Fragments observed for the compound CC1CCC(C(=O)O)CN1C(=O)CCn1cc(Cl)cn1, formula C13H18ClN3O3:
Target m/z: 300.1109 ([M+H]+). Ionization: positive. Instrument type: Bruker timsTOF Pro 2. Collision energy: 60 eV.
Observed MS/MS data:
│ No. │ m/z │ Int. │ assignment │
│ 1 │ 77.040 │ 6 │ C6H5+ │
│ 2 │ 79.054 │ 23 │ C6H7+ │
│ 3 │ 81.070 │ 41 │ C6H9+ │
│ 4 │ 82.028 │ 7 │ C4H4NO+ │
│ 5 │ 98.097 │ 100 │ C6H12N+ │
│ 6 │ 109.065 │ 7 │ C7H9O+ │
│ 7 │ 126.091 │ 63 │ C7H12NO+ │
│ 8 │ 144.101 │ 11 │ C7H14NO2+ │
